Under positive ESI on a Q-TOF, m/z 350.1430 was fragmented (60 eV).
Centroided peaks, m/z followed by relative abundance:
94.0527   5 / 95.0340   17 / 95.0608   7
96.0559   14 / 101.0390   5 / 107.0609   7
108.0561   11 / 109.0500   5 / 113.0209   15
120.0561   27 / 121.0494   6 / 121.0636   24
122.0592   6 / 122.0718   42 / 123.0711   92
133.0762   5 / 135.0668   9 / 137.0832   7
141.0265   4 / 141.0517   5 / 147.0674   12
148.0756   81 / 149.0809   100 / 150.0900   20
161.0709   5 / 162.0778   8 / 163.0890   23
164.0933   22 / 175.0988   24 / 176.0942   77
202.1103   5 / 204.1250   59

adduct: [M+H]+
precursor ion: C16H18F2N5O2+
fragments: 164.0933 C7H10N5+, 162.0778 C7H8N5+, 149.0809 C7H9N4+, 135.0668 C6H7N4+, 113.0209 C6H3F2+
formula: C16H17F2N5O2
rdbe: 10
groups: alcohol, aniline nitrogen, benzene ring, pyrimidine, aryl fluoride
smiles: CCc1cc(NCC(O)COc2ccc(F)c(F)c2)n2ncnc2n1
